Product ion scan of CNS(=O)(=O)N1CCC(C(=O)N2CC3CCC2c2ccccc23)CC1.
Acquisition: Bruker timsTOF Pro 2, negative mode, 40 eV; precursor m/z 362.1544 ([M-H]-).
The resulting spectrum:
63.965 8;
92.988 17;
93.997 67;
109.008 14;
109.012 10;
121.009 8;
269.166 78;
362.156 100
